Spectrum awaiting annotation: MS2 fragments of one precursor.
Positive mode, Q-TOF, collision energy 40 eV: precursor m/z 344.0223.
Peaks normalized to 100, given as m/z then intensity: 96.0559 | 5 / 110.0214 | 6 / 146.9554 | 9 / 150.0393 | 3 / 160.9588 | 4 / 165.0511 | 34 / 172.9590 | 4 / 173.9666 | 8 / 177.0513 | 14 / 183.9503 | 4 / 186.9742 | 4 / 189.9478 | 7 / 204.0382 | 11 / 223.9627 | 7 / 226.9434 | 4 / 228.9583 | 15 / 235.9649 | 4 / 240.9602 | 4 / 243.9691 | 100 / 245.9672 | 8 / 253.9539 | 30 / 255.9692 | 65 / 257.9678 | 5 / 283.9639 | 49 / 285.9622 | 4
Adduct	[M+H]+
Precursor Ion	C10H14BrF3N3O2+
Fragments	283.9639 C7H6BrF3N3O+; 255.9692 C6H6BrF3N3+; 243.9691 C5H6BrF3N3+
Formula	C10H13BrF3N3O2
Groups	amide, pyrazole, trifluoromethyl, aryl bromide
Smiles	C(OC(C)C)C(=O)Nc1nn(CC(F)(F)F)cc1Br
